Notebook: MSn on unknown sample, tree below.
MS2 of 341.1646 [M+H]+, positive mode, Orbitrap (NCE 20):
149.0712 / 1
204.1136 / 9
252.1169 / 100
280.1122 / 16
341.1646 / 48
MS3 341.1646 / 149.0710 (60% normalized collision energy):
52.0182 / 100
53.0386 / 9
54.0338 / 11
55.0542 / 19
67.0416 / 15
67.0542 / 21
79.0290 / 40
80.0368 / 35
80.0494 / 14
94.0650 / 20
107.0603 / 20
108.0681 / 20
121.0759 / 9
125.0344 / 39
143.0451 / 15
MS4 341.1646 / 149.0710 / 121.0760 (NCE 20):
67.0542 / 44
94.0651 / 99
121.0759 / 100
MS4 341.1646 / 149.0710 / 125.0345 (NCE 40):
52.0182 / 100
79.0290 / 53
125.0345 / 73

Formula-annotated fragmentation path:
C15H25N4O3S+, minus C7H16N2O2S gives C8H9N2O+, minus CO gives C7H9N2+
{"formula": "C15H24N4O3S", "smiles": "CON(C)C(=O)C(CCSC)NC(=O)c1cnc2n1CCCC2"}
